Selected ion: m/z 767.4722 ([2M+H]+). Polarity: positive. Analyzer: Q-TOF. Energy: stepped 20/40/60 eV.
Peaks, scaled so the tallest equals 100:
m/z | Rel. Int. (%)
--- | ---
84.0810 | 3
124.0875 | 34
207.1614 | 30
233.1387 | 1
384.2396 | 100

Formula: C21H29N5O2
Smiles: CCOc1cccc(CNC(=O)N2CCCCC2c2nnc3n2CCCC3)c1
